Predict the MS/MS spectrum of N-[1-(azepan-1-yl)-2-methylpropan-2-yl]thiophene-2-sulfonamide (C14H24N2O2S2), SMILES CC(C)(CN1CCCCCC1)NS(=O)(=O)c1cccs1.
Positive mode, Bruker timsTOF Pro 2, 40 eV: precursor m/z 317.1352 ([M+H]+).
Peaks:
strong (>30%)	154.160
medium (5-30%)	98.097, 100.112, 146.957
weak (<5%)	86.096, 124.112, 139.136
Ion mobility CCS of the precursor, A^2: 167.1
